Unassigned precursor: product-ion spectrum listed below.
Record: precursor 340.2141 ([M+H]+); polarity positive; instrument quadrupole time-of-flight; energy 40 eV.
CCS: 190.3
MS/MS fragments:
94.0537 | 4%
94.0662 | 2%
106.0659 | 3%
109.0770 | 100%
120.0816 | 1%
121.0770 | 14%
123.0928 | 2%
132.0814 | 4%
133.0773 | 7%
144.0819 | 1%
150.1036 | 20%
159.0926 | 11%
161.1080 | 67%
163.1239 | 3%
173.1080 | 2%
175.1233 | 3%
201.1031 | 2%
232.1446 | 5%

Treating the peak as [M+H]+ leaves a neutral of 340.2141 - 1.0073 = 339.2068 Da.
21 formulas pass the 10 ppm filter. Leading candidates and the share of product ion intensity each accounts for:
C16H26FN5O2 -0.7 ppm, 99%
C17H30N3O2P -2.2 ppm, 99%
C19H25N5O +2.7 ppm, 100%
C16H29N5OS -7.2 ppm, 99%
Fragment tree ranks C19H25N5O first (+2.7 ppm, RDBE 10).
Assign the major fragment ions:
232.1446 C13H18N3O+, loss of C6H8N2
161.1080 C10H13N2+, loss of C9H13N3O
159.0926 C10H11N2+, loss of C9H15N3O
150.1036 C8H12N3+, loss of C11H14N2O
133.0773 C8H9N2+, loss of C11H17N3O
132.0814 C9H10N+, loss of C10H16N4O
121.0770 C7H9N2+, loss of C12H17N3O
109.0770 C6H9N2+, loss of C13H17N3O
94.0537 C5H6N2+, loss of C14H20N3O
Which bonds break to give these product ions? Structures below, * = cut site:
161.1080 *N1CCN(c2ccccc2)CC1
159.0926 *N1CCN(c2ccccc2)CC1
150.1036 *CN1CCc2c(ncn2C)C1
121.0770 *CCc1c(C*)ncn1C
Result: 2-{1-methyl-1H,4H,5H,6H,7H-imidazo[4,5-c]pyridin-5-yl}-1-(4-phenylpiperazin-1-yl)ethan-1-one | C19H25N5O | Cn1cnc2c1CCN(CC(=O)N1CCN(c3ccccc3)CC1)C2
